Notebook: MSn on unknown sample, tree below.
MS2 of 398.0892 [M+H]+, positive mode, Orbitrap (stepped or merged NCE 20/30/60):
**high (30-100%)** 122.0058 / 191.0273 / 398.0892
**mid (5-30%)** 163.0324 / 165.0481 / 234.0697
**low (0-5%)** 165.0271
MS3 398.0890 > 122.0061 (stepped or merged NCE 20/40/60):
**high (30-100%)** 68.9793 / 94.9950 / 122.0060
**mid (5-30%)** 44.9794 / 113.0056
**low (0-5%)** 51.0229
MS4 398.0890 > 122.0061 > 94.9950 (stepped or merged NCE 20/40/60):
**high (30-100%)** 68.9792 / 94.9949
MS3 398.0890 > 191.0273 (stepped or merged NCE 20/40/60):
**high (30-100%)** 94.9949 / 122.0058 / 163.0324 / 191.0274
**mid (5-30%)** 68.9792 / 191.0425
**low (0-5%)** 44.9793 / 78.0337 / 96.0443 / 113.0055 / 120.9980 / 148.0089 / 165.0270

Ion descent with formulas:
C16H15F3N5O2S+ -(C7H8F3N3O)-> C9H7N2OS+
Molecular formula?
C16H14F3N5O2S
Any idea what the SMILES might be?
Cn1nc(-c2cccs2)cc1C(=O)NCCn1nc(C(F)(F)F)ccc1=O
